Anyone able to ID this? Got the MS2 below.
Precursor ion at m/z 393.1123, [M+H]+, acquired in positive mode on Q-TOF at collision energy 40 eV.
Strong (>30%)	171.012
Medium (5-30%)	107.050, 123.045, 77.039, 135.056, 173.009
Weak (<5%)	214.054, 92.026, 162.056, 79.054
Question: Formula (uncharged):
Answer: C18H20N2O6S
Question: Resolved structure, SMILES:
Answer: COC(=O)c1ccccc1NC(=O)CN(C)S(=O)(=O)c1ccc(OC)cc1
